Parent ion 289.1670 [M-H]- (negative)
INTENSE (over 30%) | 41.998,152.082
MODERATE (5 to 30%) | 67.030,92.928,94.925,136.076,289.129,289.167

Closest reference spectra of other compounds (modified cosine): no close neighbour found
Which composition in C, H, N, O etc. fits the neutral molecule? C15H22N4O2
Label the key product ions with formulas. 152.082 C7H10N3O-; 136.076 C8H10NO-; 67.030 C3H3N2-; 41.998 CNO-
Determine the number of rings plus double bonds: 7
Key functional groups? amide, pyrazole
Structural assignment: Cc1noc(C)c1C(C)(C)NC(=O)c1cnn(C(C)C)c1
Which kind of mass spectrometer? Orbitrap ID-X, MSn scans merged into one pseudo-MS2
Which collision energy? stepped or merged NCE 20/30/40/60
